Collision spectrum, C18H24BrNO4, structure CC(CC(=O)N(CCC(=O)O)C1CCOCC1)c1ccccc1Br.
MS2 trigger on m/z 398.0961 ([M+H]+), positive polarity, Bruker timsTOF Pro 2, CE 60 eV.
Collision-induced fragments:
Product m/z|rel_int
70.067|0.04
77.039|0.08
78.047|0.08
84.044|0.07
85.065|0.02
90.046|0.04
102.055|0.03
103.055|0.31
104.062|1.00
114.092|0.05
168.965|0.36
182.981|0.64
